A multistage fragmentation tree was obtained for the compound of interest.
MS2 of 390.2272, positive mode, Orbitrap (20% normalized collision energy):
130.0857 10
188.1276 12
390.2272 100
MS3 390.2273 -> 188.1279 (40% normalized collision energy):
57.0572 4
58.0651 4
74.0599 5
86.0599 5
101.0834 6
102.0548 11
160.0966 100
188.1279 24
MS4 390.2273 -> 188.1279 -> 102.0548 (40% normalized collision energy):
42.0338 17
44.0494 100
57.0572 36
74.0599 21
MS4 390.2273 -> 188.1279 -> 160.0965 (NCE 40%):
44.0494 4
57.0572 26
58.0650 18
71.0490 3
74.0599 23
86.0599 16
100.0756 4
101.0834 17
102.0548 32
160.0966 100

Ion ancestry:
C22H32NO5+ -(C13H14O2)-> C9H18NO3+ -(C5H10O)-> C4H8NO2+
C22H32NO5+ -(C13H14O2)-> C9H18NO3+ -(C2H4)-> C7H14NO3+
adduct: [M]+
formula: C22H32NO5+
name: Sofpironium
smiles: CCOC(=O)C[N+]1(C)CCC(OC(=O)C(O)(c2ccccc2)C2CCCC2)C1
